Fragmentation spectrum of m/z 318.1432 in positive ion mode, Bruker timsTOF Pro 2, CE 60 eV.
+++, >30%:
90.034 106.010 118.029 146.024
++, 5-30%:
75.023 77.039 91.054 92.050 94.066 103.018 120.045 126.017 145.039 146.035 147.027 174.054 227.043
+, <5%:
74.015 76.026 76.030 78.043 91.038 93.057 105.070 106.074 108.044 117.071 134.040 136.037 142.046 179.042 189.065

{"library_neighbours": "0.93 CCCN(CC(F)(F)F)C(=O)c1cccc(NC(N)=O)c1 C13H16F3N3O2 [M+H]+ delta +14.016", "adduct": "[M+H]+", "neutral_mass": "317.1351", "candidate_formulas": "C15H22F2NO2P (+1.0 ppm), C14H18F3N3O2 (+2.6 ppm), C12H15N9O2 (+3.3 ppm), C19H21ClFN (+4.0 ppm); 38 CHNOPSFCl formulas within 10 ppm", "formula": "C14H18F3N3O2", "fragments": "146.024 C8H4NO2+; 118.029 C7H4NO+; 106.010 C3H2F2NO+; 94.066 C6H8N+; 92.050 C6H6N+; 90.034 C6H4N+; 77.039 C6H5+; 75.023 C6H3+", "smiles": "CC(C)CN(CC(F)(F)F)C(=O)c1cccc(NC(N)=O)c1"}
